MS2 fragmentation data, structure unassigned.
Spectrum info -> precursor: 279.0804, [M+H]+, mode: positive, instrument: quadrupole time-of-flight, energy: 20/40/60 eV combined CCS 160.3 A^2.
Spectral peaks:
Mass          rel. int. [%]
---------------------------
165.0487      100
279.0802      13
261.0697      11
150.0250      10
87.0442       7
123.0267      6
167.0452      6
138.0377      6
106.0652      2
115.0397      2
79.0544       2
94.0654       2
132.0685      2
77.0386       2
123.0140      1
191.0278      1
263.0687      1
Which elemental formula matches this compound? C13H14N2O3S. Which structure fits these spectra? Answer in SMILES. Cc1ccc2nc(NC(=O)CCCC(=O)O)sc2c1.
